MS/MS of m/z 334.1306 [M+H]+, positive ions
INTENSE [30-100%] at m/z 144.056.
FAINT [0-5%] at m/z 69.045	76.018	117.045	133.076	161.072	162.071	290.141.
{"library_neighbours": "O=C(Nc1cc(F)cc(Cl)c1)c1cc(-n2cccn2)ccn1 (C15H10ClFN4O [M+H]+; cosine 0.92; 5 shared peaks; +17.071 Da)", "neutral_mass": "333.1226", "formula": "C18H15N5O2", "fragments": "144.056 C8H6N3+, 76.018 C5H2N+", "smiles": "c12ccccc1N(C(=O)c1cc(-n3cccn3)ccn1)CC(=O)N2C", "instrument": "Bruker timsTOF Pro 2", "collision_energy": "40 eV", "ccs": "175.3"}
